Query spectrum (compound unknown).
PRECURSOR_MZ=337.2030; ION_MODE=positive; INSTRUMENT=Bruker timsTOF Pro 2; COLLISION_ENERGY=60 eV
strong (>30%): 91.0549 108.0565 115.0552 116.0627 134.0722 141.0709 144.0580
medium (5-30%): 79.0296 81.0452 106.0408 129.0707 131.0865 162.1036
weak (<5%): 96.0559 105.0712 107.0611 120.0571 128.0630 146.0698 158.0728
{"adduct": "[M+H]+", "formula": "C20H24N4O", "smiles": "c1cccc(C2CC2C(=O)NC2CCN(c3ncccn3)CC2)c1C", "name": "2-(2-methylphenyl)-N-[1-(pyrimidin-2-yl)piperidin-4-yl]cyclopropane-1-carboxamide"}
